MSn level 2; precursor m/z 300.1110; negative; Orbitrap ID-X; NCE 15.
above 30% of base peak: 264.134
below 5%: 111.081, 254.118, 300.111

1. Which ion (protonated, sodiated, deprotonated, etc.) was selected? [M+Cl]-
2. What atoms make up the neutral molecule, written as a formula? C13H19N3O3
3. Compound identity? pyroxamide
4. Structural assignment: O=C(CCCCCCC(=O)Nc1cccnc1)NO
